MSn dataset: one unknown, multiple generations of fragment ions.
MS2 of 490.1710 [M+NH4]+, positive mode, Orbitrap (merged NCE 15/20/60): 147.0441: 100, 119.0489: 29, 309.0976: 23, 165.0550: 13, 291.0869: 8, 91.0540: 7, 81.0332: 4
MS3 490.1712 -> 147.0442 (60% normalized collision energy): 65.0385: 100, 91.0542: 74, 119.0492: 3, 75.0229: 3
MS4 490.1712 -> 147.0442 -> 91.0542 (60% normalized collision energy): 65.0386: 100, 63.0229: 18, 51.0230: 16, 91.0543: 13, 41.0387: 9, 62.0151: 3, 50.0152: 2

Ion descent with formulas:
C24H28NO10+ -(C15H21NO8)-> C9H7O2+ -(C2O2)-> C7H7+
Question: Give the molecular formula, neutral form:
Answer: C24H24O10
Question: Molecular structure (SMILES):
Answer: O=C(C=Cc1ccc(O)cc1)OCC1OC(OC(=Cc2ccccc2)C(=O)O)C(O)C(O)C1O
